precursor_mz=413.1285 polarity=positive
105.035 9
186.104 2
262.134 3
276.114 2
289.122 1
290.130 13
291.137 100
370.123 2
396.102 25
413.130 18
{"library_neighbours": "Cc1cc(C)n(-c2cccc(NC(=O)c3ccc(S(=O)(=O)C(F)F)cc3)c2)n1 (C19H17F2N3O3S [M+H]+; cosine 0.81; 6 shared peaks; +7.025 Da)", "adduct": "[M+H]+", "neutral_mass": "412.1205", "candidate_formulas": "C10H24ClF3N8S2 (+1.5 ppm), C20H20N4O4S (+1.7 ppm), C13H23ClFN6O4P (+5.2 ppm), C19H19F3N2O5 (-8.2 ppm), C16H22FN6O2PS (-8.3 ppm); 207 CHNOPSFCl formulas within 10 ppm", "formula": "C20H20N4O4S", "fragments": "396.102 C20H18N3O4S+; 290.130 C18H16N3O+; 105.035 C7H5O+", "neutral_losses": "H3N (ammonia) to 396.102", "smiles": "Cc1cc(C)n(-c2cccc(NC(=O)c3ccc(S(=O)(=O)CC(N)=O)cc3)c2)n1", "name": "4-(carbamoylmethanesulfonyl)-N-[3-(3,5-dimethyl-1H-pyrazol-1-yl)phenyl]benzamide", "instrument": "Bruker timsTOF Pro 2", "collision_energy": "40 eV", "ccs": "190.9"}
